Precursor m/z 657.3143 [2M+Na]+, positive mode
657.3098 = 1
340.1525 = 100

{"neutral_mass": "317.1627", "formula": "C18H23NO4", "fragments": "340.1525 C18H23NNaO4+", "instrument": "Bruker timsTOF Pro 2", "collision_energy": "20 eV", "ccs": "249.8"}
